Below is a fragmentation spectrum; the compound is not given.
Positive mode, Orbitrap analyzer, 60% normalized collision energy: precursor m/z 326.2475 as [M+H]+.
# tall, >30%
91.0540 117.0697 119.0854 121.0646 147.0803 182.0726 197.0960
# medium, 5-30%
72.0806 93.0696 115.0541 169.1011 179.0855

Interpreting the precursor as [M+H]+ gives M = 326.2475 - 1.0073, i.e. 325.2402 Da.
5 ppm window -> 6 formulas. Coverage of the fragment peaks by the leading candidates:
C12H29F2N7O +0.2 ppm, 17%
C22H31NO -1.0 ppm, 96%
C14H33ClFN5 -1.9 ppm, 15%
C15H28FN7 +3.7 ppm, 42%
C19H32FNO2 -4.6 ppm, 53%
Most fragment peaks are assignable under C22H31NO, so it is kept (-1.0 ppm, RDBE 8).
Identify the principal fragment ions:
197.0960 C14H13O+, loss of C8H19N
182.0726 C13H10O+, loss of C9H22N
147.0803 C10H11O+, loss of C12H21N
121.0646 C8H9O+, loss of C14H23N
119.0854 C9H11+, loss of C13H21NO
117.0697 C9H9+, loss of C13H23NO
91.0540 C7H7+, loss of C15H25NO; benzyl/tropylium
Substructure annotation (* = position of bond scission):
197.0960 *C(c1ccccc1)c1cc(C)ccc1O
182.0726 *c1ccc(O)c(C(*)c2ccccc2)c1
147.0803 *CCC(*)c1cc(C)ccc1O
121.0646 *C(*)c1cc(C)ccc1O
Identified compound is tolterodine; C22H31NO; Cc1ccc(O)c(C(CCN(C(C)C)C(C)C)c2ccccc2)c1
Chemical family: Benzene and substituted derivatives / Diphenylmethanes
